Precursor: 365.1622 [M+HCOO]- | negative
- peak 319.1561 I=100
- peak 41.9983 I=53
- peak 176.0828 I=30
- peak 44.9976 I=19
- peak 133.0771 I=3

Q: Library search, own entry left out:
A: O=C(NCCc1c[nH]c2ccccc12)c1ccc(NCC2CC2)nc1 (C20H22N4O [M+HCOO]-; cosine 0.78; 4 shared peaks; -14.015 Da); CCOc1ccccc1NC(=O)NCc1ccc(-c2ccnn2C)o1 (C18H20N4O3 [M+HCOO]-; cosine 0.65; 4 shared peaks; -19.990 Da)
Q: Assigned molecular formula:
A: C19H20N4O
Q: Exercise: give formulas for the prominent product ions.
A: 319.1561 C19H19N4O-, 176.0828 C9H10N3O-, 41.9983 CNO-
Q: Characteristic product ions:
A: 41.9983 = cyanate
Q: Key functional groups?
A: amide; benzene ring; indole; pyrimidine
Q: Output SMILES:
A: O=C(NCCc1c[nH]c2ccccc12)c1ncnc2c1CCCC2
Q: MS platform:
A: Orbitrap ID-X, MSn scans merged into one pseudo-MS2
Q: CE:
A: NCE 15/20/40/60 merged
